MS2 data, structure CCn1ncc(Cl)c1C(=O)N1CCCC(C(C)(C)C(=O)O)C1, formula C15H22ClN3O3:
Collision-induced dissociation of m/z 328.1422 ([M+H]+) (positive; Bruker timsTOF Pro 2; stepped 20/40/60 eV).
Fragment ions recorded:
<pre>
72.9841, 8
109.1016, 12 <C8H13+>
126.1283, 4 <C8H16N+>
128.9855, 100 <C4H2ClN2O+>
157.0169, 77 <C6H6ClN2O+>
282.1374, 72 <C14H21ClN3O+>
310.1325, 9 <C15H21ClN3O2+>
328.1433, 40 <C15H23ClN3O3+>
</pre>
